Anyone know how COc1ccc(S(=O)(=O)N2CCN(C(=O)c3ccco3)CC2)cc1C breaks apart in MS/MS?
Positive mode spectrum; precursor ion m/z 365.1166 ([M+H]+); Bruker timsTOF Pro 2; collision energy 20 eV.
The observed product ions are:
95.0131 = 9 = C5H3O2+ | 121.0653 = 8 = C8H9O+ | 137.0604 = 5 = C8H9O2+ | 149.0636 = 9 | 179.0821 = 31 = C9H11N2O2+ | 185.0272 = 100 = C8H9O3S+ | 187.0244 = 5 | 297.0906 = 8 = C13H17N2O4S+ | 365.1172 = 84 = C17H21N2O5S+
Collision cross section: 184.9
